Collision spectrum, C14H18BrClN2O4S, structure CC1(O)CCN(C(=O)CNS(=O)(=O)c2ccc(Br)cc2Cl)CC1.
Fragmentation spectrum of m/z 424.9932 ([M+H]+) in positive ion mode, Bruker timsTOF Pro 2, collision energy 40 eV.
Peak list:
mz=69.0446 int=118 / mz=79.0548 int=186 / mz=81.0683 int=222 / mz=82.0654 int=29 / mz=98.0981 int=171 / mz=125.1083 int=28 / mz=188.9125 int=33 / mz=190.9058 int=26 / mz=204.9064 int=48 / mz=252.8726 int=589 / mz=254.8641 int=91 / mz=281.8981 int=559 / mz=283.8984 int=1000 / mz=285.8894 int=109 / mz=342.9189 int=27
